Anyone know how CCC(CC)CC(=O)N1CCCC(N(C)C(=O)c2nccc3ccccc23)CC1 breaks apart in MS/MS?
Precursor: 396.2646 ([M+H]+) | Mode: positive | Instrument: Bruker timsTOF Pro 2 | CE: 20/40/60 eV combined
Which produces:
> mz: 98.0967 rel: 54
> mz: 128.0500 rel: 18
> mz: 156.0453 rel: 2
> mz: 169.0767 rel: 5
> mz: 187.0873 rel: 10
> mz: 210.1859 rel: 28
> mz: 253.1346 rel: 6
> mz: 284.1769 rel: 17
> mz: 396.2653 rel: 100
Collision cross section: 195.8
